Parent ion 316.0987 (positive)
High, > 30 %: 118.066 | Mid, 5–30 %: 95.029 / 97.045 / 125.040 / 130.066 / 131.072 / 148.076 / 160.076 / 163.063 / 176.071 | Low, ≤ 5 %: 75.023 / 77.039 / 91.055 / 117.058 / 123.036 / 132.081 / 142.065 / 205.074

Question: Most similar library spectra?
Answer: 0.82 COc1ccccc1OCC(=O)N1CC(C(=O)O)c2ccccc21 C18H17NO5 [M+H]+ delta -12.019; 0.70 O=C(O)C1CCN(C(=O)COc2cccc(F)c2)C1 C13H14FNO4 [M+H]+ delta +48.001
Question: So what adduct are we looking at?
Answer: [M+H]+
Question: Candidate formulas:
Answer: C17H14FNO4 (+2.3 ppm), C17H17NO3S (-4.7 ppm), C11H16F3NO6 (-4.9 ppm), C8H19FN5O3PS (-5.1 ppm), C12H14F5NO3 (+6.5 ppm); 53 CHNOPSFCl formulas within 10 ppm
Question: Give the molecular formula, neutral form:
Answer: C17H14FNO4
Question: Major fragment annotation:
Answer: 163.063 C9H9NO2+, 160.076 C10H10NO+, 125.040 C7H6FO+, 118.066 C8H8N+, 95.029 C6H4F+
Question: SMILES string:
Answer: O=C(O)C1CN(C(=O)COc2ccc(F)cc2)c2ccccc21
Question: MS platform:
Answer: Bruker timsTOF Pro 2
Question: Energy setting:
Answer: 40 eV
Question: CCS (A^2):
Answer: 172.1
